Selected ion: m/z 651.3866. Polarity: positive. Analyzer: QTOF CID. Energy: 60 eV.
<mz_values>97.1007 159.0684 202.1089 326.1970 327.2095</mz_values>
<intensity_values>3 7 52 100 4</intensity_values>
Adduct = [2M+H]+
Neutral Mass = 325.1903
Formula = C18H23N5O
Fragments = 326.1970 C18H24N5O+, 202.1089 C10H12N5+, 159.0684 C8H7N4+
Smiles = O=C(CC1CCCCC1)N1CCn2c(nnc2-c2cccnc2)C1
